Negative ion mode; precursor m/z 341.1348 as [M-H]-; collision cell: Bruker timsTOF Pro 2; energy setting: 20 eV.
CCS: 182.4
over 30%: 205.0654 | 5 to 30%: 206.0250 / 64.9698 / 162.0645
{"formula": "C16H23FN2O3S", "smiles": "CC(Cc1ccc(F)cc1)NC(=O)NCC1CCS(=O)(=O)CC1"}
